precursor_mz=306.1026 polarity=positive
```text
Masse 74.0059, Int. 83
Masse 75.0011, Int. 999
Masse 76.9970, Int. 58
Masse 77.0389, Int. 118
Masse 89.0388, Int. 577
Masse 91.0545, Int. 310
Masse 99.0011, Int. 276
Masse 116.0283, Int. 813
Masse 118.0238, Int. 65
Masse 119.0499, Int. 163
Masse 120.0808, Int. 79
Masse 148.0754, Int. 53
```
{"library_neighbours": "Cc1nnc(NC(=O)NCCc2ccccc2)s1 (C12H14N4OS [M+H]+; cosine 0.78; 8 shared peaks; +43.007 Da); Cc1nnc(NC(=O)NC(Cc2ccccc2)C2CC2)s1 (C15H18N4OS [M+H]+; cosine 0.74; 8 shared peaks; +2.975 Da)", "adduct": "[M+H]+", "neutral_mass": "305.0946", "formula": "C13H15N5O2S", "fragments": "148.0754 C9H10NO+, 120.0808 C8H10N+, 119.0499 C8H7O+, 116.0283 C3H6N3S+, 99.0011 C3H3N2S+, 91.0545 C7H7+, 89.0388 C7H5+, 77.0389 C6H5+", "diagnostic_ions": "91.0545 = benzyl/tropylium, 77.0389 = phenyl", "rdbe": "9", "name": "N-methyl-3-({[(5-methyl-1,3,4-thiadiazol-2-yl)carbamoyl]amino}methyl)benzamide", "smiles": "CNC(=O)c1cccc(CNC(=O)Nc2nnc(C)s2)c1", "instrument": "Bruker timsTOF Pro 2", "collision_energy": "60 eV", "ccs": "164.8"}
